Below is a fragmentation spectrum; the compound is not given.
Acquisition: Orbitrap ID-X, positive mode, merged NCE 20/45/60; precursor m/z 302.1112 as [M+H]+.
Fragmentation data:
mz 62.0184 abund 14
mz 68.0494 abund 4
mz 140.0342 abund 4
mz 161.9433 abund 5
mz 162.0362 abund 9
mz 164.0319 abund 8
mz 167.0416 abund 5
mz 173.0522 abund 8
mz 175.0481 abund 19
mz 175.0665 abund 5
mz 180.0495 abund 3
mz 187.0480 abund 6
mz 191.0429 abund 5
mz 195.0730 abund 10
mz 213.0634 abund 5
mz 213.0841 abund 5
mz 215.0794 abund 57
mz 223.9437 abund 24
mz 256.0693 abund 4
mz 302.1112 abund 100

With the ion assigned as [M+H]+, the free molecule has mass 302.1112 - 1.0073 = 301.1039.
Formula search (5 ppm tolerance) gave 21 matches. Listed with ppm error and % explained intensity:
C8H20N3O7P +0.1 ppm, 57%
C13H14F3N3O2 +0.4 ppm, 77%
C8H20FN5O2S2 -1.1 ppm, 65%
C11H11N9O2 +1.2 ppm, 57%
Top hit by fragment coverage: C13H14F3N3O2 [+0.4 ppm, RDBE 7]
Interpretation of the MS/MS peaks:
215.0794 C10H10F3N2+, loss of C3H5NO2
195.0730 C10H9F2N2+, loss of C3H6FNO2
187.0480 C8H6F3N2+, loss of C5H9NO2
175.0665 C10H8FN2+, loss of C3H7F2NO2
175.0481 C7H6F3N2+, loss of C6H9NO2
The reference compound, O=C1OCCN1C1CCN(c2cccc(C(F)(F)F)n2)C1, has the formula C13H14F3N3O2.
